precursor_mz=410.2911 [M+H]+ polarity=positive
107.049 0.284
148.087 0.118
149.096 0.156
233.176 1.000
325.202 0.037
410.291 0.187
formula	C24H35N5O
precursor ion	C24H36N5O+
smiles	CCCN1CCN(c2ncc3c(n2)CCN(Cc2ccc(OC(C)C)cc2)C3)CC1
name	1-(6-{[4-(PROPAN-2-YLOXY)PHENYL]METHYL}-5H,6H,7H,8H-PYRIDO[4,3-D]PYRIMIDIN-2-YL)-4-PROPYLPIPERAZINE
instrument	Orbitrap ID-X
collision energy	NCE 30
